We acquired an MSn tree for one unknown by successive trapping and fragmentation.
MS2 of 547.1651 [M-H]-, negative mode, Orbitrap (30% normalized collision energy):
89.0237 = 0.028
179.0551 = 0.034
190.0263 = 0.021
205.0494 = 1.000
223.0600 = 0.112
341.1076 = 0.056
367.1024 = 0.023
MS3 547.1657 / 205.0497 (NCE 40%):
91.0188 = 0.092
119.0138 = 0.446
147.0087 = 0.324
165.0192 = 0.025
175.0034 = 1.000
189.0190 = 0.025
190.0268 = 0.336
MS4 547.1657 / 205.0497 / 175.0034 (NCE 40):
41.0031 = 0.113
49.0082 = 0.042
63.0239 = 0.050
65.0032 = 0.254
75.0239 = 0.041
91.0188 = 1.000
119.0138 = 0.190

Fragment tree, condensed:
C23H31O15-, minus C12H22O11 gives C11H9O4-, minus C2H6 gives C9H3O4-
FORMULA: C23H32O15
CLASS: Phenylpropanoids and polyketides > Cinnamic acids and derivatives > Hydroxycinnamic acids and derivatives
SMILES: COc1cc(C=CC(=O)OC2C(O)C(CO)OC2(CO)OC2OC(CO)C(O)C(O)C2O)cc(OC)c1O
NAME: Sibiricose A6
